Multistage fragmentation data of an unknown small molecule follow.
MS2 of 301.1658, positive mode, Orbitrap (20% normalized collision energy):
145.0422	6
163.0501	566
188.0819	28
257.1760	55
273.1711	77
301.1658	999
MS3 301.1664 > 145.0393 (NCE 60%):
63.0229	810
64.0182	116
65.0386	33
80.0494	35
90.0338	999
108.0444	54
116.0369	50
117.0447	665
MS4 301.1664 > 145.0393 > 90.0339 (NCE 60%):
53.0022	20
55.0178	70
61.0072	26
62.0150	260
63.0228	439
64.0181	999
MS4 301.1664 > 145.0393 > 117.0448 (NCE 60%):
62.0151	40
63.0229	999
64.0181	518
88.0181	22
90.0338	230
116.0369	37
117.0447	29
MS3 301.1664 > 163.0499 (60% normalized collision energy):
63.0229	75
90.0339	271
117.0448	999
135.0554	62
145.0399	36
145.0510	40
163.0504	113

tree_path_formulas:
C16H21N4O2+ -(C8H16N2O)-> C8H5N2O+ -(C2HNO)-> C6H4N+
C16H21N4O2+ -(C8H16N2O)-> C8H5N2O+ -(CO)-> C7H5N2+
State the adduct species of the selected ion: [M+H]+
Predicted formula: C16H20N4O2
Tentative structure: CC(C)CC1C(=O)NCCN1C(=O)c1cc2cnccc2[nH]1
